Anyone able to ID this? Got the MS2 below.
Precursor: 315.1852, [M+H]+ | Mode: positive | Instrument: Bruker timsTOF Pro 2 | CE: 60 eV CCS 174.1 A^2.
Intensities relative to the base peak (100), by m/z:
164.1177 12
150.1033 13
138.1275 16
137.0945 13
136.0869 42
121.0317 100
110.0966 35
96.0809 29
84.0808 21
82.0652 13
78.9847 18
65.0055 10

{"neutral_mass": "314.1776", "precursor_ion": "C14H27N4O2S+", "fragments": "150.1033 C8H12N3+, 138.1275 C9H16N+, 136.0869 C7H10N3+, 121.0317 C4H9O2S+, 110.0966 C7H12N+, 96.0809 C6H10N+, 84.0808 C5H10N+, 78.9847 CH3O2S+", "diagnostic_ions": "84.0808 = tetrahydropyridinium (piperidine type)", "formula": "C14H26N4O2S", "rdbe": "4", "groups": "tertiary amine; piperidine", "smiles": "Cc1nc(C)n(CC2CCCN(CCCS(C)(=O)=O)C2)n1"}
